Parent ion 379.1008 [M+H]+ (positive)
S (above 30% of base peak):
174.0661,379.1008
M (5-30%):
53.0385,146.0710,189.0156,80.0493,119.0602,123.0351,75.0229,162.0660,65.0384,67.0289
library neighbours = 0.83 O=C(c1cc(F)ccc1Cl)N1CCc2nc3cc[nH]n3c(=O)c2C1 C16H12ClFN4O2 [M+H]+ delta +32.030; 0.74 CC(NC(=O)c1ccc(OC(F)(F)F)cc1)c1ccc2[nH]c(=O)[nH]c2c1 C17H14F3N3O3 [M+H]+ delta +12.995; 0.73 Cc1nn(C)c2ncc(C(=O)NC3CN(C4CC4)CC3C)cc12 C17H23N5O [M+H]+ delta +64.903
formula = C17H13F3N4O3
precursor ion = C17H14F3N4O3+
groups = amide; benzene ring; pyrazole; pyrimidine; trifluoromethyl
smiles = O=C(c1cccc(OC(F)(F)F)c1)N1CCc2nc3cc[nH]n3c(=O)c2C1
name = 7-[3-(trifluoromethoxy)benzoyl]-5,6,7,8-tetrahydropyrazolo[1,5-a]pyrido[4,3-d]pyrimidin-9(1H)-one
instrument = Orbitrap ID-X, MSn scans merged into one pseudo-MS2
collision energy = merged NCE 20/30/40/60
